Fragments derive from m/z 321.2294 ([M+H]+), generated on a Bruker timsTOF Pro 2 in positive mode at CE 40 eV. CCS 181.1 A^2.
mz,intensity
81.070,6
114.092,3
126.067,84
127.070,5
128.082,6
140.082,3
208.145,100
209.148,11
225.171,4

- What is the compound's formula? C17H28N4O2
- Formula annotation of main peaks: 225.171 C11H21N4O+, 208.145 C11H18N3O+, 128.082 C5H10N3O+, 126.067 C5H8N3O+, 81.070 C6H9+
- SMILES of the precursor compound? CC1CC(C(=O)NC2CCCCC2Cc2nn(C)c(=O)n2C)C1
